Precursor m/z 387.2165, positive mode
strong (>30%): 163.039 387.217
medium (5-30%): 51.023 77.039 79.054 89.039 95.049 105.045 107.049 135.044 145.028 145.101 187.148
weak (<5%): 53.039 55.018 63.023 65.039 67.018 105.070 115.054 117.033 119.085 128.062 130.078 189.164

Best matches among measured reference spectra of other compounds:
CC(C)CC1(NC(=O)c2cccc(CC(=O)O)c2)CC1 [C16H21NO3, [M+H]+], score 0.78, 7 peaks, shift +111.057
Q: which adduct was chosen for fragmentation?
[M+H-H2O]+
Exact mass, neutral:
404.2199
So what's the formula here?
C23H32O6
What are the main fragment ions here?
187.148 C14H19+, 163.039 C9H7O3+, 145.101 C11H13+, 79.054 C6H7+, 77.039 C6H5+
Compound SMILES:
CC1CCC2C(C)(C)C(O)C(O)CC2(C)C12Cc1c(O)cc(CO)c(C=O)c1O2
Which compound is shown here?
Mer NF5003B
Instrument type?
Orbitrap ID-X, MSn scans merged into one pseudo-MS2
Energy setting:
stepped or merged NCE 20/40/45/60
